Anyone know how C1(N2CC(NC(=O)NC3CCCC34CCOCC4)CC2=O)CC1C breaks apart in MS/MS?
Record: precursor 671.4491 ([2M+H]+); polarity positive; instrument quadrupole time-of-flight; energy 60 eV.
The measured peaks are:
picco 155.1176 int. 1.000
picco 138.0921 int. 0.819
picco 139.1115 int. 0.631
picco 110.0983 int. 0.319
picco 156.1389 int. 0.295
picco 95.0878 int. 0.213
picco 137.0977 int. 0.136
picco 171.1177 int. 0.117
picco 182.1170 int. 0.115
picco 113.1071 int. 0.106
